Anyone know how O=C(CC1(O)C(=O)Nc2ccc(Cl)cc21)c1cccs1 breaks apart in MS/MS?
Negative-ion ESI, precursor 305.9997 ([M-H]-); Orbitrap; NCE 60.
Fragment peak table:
| mz | relative abundance |
| --- | --- |
| 41.9980 | 29 |
| 82.9954 | 23 |
| 116.0135 | 7 |
| 151.9900 | 100 |
| 178.0056 | 14 |
| 179.9848 | 14 |
